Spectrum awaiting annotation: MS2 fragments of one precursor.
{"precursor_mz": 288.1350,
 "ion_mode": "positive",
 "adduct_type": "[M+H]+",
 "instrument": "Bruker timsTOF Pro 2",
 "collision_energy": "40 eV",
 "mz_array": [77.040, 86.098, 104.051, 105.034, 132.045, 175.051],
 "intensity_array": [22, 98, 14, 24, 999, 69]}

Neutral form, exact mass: 287.1270. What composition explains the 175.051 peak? C9H7N2O2+. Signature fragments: 77.040 = phenyl. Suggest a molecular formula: C15H17N3O3. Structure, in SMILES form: CC1CCN(C(=O)Cn2c(=O)[nH]c(=O)c3ccccc32)C1.
